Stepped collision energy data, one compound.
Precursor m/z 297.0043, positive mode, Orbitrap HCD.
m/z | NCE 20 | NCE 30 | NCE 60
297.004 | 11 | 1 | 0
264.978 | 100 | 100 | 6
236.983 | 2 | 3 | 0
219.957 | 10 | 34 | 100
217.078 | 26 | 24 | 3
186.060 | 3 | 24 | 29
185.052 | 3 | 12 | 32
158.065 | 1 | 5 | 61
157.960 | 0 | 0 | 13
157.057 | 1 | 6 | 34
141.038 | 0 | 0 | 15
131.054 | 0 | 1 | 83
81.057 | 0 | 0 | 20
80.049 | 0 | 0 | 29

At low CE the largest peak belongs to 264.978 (C8H8BrF2N2O+); by high CE, 219.957 (C7H5BrF2N+) is largest.
1. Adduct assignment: [M+H]+
2. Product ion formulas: 264.978 C8H8BrF2N2O+, 219.957 C7H5BrF2N+, 217.078 C9H11F2N2O2+, 186.060 C8H8F2N2O+, 185.052 C8H7F2N2O+, 158.065 C7H8F2N2+, 157.960 C5H5BrN+, 157.057 C7H7F2N2+
3. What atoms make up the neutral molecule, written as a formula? C9H11BrF2N2O2
4. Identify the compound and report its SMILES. COC(=O)c1cc(Br)cn1CC(F)(F)CN
